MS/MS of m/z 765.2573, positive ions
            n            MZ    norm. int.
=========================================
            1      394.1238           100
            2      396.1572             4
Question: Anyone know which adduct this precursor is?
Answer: [2M+Na]+
Question: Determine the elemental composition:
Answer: C16H25N3O3S2
Question: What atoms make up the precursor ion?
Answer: C32H50N6NaO6S4+
Question: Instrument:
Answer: Bruker timsTOF Pro 2
Question: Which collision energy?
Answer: 40 eV
Question: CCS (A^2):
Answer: 260.2
